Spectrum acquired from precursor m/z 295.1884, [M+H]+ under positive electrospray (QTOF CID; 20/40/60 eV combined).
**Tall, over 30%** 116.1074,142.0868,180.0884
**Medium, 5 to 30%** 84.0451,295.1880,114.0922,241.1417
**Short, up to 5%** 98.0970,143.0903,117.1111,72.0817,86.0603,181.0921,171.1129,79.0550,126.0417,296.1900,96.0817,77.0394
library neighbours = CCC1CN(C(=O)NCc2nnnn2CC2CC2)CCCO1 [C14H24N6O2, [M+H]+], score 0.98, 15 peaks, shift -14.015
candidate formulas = C15H25F3O2 (+1.6 ppm), C13H22N6O2 (+2.4 ppm), C8H23ClN10 (+5.3 ppm), C15H28F2OS (-6.0 ppm), C8H20F2N10 (-9.9 ppm); 17 CHNOPSFCl formulas within 10 ppm
formula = C13H22N6O2
fragments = 180.0884 C7H10N5O+; 142.0868 C7H12NO2+; 116.1074 C6H14NO+; 114.0922 C6H12NO+; 84.0451 C4H6NO+
name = N-{[1-(cyclopropylmethyl)-1H-1,2,3,4-tetrazol-5-yl]methyl}-2-methyl-1,4-oxazepane-4-carboxamide
smiles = CC1CN(C(=O)NCc2nnnn2CC2CC2)CCCO1
